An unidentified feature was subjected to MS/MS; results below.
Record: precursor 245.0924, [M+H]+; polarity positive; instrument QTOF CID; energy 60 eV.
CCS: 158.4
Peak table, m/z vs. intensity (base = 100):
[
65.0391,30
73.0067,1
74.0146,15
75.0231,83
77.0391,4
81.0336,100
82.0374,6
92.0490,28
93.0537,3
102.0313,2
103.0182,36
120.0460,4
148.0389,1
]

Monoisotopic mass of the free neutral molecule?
244.0848
Any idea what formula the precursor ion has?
C13H13N2O3+
Fragment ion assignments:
103.0182 C7H3O+, 81.0336 C5H5O+, 75.0231 C6H3+
Q: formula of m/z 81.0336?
C5H5O+
Proposed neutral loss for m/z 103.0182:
C6H10N2O2
Hallmark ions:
77.0391 = phenyl
Molecular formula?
C13H12N2O3
Rings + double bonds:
9
Identify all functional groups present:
amide, benzene ring, furan
Structure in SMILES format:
NC(=O)c1cccc(C(=O)NCc2ccoc2)c1
